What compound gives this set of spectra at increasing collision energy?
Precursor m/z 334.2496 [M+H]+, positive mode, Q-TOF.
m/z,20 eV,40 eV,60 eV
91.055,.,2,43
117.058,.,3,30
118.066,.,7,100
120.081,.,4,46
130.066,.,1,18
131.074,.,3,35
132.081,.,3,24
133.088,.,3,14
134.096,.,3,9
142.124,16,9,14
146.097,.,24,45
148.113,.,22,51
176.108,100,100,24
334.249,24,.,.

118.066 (C8H8N+) becomes the base peak at high energy, while 176.108 (C11H14NO+) holds that role at low energy.
Give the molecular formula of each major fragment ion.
176.108 C11H14NO+; 148.113 C10H14N+; 146.097 C10H12N+; 142.124 C8H16NO+; 133.088 C9H11N+; 132.081 C9H10N+; 131.074 C9H9N+; 130.066 C9H8N+
Assigned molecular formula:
C19H31N3O2
Output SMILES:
OCCN1CCC(CNCc2ccccc2N2CCOCC2)CC1
Name:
2-{4-[({[2-(morpholin-4-yl)phenyl]methyl}amino)methyl]piperidin-1-yl}ethan-1-ol
